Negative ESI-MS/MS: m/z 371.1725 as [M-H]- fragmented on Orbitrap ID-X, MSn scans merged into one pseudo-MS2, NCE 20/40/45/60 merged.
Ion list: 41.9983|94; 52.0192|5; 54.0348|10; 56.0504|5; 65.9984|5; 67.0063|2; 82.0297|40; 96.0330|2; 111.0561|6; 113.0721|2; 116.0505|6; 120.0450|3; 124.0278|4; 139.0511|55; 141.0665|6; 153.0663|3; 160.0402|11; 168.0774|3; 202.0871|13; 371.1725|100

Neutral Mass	372.1798
Precursor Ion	C19H23N4O4-
Fragments	202.0871 C12H12NO2-, 160.0402 C9H6NO2-, 141.0665 C6H9N2O2-, 139.0511 C6H7N2O2-, 124.0278 C5H4N2O2-, 116.0505 C8H6N-, 111.0561 C5H7N2O-, 41.9983 CNO-
Diagnostic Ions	41.9983 = cyanate
Formula	C19H24N4O4
Rdbe	10
Groups	amide, benzene ring, pyrimidine
Smiles	CC(C)C(NC(=O)c1ccccc1)C(=O)NCc1cc(=O)n(C)c(=O)n1C
